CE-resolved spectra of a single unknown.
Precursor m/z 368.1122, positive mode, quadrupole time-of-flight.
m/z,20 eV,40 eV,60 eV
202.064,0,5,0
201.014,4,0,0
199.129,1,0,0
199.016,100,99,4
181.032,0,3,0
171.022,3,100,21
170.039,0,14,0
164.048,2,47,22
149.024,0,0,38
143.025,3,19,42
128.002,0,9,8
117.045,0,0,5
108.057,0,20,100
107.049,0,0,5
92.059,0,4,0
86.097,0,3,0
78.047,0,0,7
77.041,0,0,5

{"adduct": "[M+H]+", "formula": "C15H18ClN5O4", "smiles": "COc1ccc(C(NC(=O)c2nnn(C(C)(C)C)n2)C(=O)O)cc1Cl", "name": "2-[(2-tert-butyl-2H-1,2,3,4-tetrazol-5-yl)formamido]-2-(3-chloro-4-methoxyphenyl)acetic acid"}
